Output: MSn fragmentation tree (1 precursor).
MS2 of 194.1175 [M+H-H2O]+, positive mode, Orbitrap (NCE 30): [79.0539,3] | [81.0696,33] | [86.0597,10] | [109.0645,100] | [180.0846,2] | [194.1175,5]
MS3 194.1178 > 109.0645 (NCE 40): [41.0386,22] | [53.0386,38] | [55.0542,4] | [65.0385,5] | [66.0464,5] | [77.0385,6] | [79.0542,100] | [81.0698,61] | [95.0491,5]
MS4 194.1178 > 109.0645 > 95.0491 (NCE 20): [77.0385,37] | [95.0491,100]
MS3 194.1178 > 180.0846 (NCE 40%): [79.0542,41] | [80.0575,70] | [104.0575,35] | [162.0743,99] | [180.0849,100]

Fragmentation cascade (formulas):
C11H16NO2+ -(C4H7NO)-> C7H9O+ -(CH2)-> C6H7O+
formula	C11H17NO3
smiles	O=C(O)C1CCCCC1N1CCCC1=O
